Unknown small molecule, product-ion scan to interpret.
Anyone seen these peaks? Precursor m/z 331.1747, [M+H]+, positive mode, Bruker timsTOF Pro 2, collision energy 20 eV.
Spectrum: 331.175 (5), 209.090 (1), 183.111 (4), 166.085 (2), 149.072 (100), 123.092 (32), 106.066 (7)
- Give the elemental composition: C15H21F3N4O
- Structure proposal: Cc1cccnc1CNC(=O)NC1CCN(CC(F)(F)F)CC1
